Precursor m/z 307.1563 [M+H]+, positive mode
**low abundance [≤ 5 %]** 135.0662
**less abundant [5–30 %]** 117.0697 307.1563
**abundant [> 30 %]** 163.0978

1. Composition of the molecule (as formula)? C18H18N4O
2. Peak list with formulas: 163.0978 C8H11N4+, 117.0697 C9H9+
3. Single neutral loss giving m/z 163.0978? C10H8O
4. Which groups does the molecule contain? amide; benzene ring; pyridine; imidazole
5. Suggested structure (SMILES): CCn1c(NC(=O)C2Cc3ccccc3C2)nc2cccnc21
6. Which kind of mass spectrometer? Orbitrap ID-X
7. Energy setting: NCE 30
